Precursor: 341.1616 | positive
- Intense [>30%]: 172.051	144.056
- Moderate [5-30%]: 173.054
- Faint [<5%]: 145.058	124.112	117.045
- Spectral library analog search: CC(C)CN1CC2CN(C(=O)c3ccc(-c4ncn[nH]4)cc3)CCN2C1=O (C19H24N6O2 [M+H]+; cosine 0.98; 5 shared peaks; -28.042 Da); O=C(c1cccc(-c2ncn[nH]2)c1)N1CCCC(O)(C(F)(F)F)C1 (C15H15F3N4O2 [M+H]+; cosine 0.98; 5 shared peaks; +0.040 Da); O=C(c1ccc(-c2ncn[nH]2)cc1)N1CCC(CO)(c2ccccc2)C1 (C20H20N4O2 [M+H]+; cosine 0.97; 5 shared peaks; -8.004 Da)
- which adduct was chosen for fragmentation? [M+H]+
- Which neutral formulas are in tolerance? C18H20N4O3 (+2.3 ppm), C15H24ClF3N2O (+4.1 ppm), C10H25ClN8OS (-5.1 ppm), C12H25ClN4O5 (+8.7 ppm); 48 CHNOPSFCl formulas within 10 ppm
- Molecular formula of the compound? C18H20N4O3
- Structural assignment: O=C(O)C1CC2CCCCC2N1C(=O)c1ccc(-c2ncn[nH]2)cc1
- MS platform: Bruker timsTOF Pro 2
- Collision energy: 40 eV
- Collision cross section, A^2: 181.9
